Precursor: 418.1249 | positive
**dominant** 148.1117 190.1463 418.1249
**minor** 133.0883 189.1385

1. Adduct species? [M+H]+
2. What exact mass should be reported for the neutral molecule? 417.1181
3. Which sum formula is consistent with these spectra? C20H23N3O3S2
4. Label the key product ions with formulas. 190.1463 C12H18N2+; 148.1117 C10H14N+
5. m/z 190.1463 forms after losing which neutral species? C8H6NO3S2
6. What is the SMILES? Cc1ccc(N2CCN(S(=O)(=O)c3cc(-c4cc(C)no4)cs3)CC2)c(C)c1
7. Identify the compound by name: 1-(2,4-DIMETHYLPHENYL)-4-{[4-(3-METHYL-1,2-OXAZOL-5-YL)THIOPHEN-2-YL]SULFONYL}PIPERAZINE
8. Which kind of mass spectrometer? Orbitrap ID-X
9. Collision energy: stepped or merged NCE 20/30/60
